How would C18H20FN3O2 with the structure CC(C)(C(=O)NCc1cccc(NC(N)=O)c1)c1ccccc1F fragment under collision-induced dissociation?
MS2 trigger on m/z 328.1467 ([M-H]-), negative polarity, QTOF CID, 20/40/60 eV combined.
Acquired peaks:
160.0763:999, 265.1339:672, 291.1153:561, 285.1407:355, 328.1468:242, 145.0527:147, 130.0533:95, 131.0616:63, 292.1122:35, 308.1386:31, 133.0641:24
CCS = 178.1
